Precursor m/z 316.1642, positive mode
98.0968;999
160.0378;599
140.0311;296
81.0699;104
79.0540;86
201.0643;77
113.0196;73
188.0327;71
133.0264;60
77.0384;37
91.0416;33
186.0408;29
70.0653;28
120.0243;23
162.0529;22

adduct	[M+H]+
formula	C15H20F3N3O
name	N-(azepan-4-yl)-N,2-dimethyl-5-(trifluoromethyl)pyridine-3-carboxamide
smiles	Cc1ncc(C(F)(F)F)cc1C(=O)N(C)C1CCCNCC1
instrument	Bruker timsTOF Pro 2
collision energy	60 eV
ccs	174.6
